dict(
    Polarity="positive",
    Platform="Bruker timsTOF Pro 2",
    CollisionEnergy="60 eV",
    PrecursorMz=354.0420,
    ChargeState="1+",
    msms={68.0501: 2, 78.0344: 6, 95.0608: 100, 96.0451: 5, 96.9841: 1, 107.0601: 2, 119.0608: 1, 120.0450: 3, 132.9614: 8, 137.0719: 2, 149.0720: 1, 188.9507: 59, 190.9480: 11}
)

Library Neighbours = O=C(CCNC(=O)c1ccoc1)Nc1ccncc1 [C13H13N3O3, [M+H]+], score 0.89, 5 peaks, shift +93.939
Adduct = [M+H]+
Neutral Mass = 353.0334
Formula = C15H13Cl2N3O3
Smiles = O=C(CCNC(=O)c1c(O)cc(Cl)cc1Cl)Nc1ccncc1
